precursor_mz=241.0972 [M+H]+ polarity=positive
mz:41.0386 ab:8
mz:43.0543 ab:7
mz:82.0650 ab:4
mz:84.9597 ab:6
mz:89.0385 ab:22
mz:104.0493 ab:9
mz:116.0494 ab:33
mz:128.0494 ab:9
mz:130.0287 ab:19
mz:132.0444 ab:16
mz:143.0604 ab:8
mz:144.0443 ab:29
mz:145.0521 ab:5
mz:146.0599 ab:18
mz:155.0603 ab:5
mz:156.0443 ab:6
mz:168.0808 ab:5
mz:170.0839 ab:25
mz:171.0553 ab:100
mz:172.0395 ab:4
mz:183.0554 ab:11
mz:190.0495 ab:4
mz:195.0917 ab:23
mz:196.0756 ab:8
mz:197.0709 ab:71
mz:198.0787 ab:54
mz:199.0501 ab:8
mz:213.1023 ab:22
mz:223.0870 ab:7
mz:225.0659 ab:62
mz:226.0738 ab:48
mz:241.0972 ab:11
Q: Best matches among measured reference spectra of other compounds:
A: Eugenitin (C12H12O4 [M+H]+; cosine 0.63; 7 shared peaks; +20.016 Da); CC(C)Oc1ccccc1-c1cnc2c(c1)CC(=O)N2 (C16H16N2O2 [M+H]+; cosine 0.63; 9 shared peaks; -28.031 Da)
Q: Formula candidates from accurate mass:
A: C14H12N2O2 (+0.2 ppm), C6H14ClFN6O (-1.0 ppm), C9H13ClN6 (+3.8 ppm); 9 CHNOPSFCl formulas within 5 ppm
Q: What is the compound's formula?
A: C14H12N2O2
Q: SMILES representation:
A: CC(C)c1nc2c([nH]1)C(=O)C(=O)c1ccccc1-2
Q: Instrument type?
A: Orbitrap ID-X
Q: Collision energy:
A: 60% (normalized)
